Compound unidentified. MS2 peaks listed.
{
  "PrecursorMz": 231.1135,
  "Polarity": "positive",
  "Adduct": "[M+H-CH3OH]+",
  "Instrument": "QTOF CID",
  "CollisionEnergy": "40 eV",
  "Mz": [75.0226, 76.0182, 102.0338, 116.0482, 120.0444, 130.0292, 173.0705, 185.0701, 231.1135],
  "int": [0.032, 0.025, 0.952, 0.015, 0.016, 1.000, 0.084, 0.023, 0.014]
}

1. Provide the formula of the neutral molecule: C14H18N2O3
2. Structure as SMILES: COCCN(CCOC)C(=O)c1cccc(C#N)c1
